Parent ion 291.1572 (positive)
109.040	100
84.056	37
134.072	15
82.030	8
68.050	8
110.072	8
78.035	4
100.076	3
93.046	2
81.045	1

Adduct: [M+H]+
Formula: C13H18N6O2
Smiles: COC1CC(c2nc(C)n[nH]2)N(C(=O)c2cn[nH]c2C)C1
Name: 5-[(2S,4R)-4-methoxy-1-(5-methyl-1H-pyrazole-4-carbonyl)pyrrolidin-2-yl]-3-methyl-1H-1,2,4-triazole
Instrument: Bruker timsTOF Pro 2
Collision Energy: 60 eV
